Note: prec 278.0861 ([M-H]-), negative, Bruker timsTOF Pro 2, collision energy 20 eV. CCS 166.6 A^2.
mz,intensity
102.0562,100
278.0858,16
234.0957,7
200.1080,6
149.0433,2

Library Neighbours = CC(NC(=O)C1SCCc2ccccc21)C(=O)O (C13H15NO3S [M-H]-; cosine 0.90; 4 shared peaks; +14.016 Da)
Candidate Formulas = C14H17NO3S (+1.7 ppm), C6H13F4N5O3 (-7.4 ppm), C7H17F3N3O3P (-9.3 ppm); 24 CHNOPSFCl formulas within 10 ppm
Formula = C14H17NO3S
Fragments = 234.0957 C13H16NOS-, 200.1080 C13H14NO-, 102.0562 C4H8NO2-
Neutral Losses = CO2 (carbon dioxide) to 234.0957
Groups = carboxylic acid; amide; thioether; benzene ring
Smiles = OC(=O)C(C)N(C)C(=O)C1SCCc2ccccc21
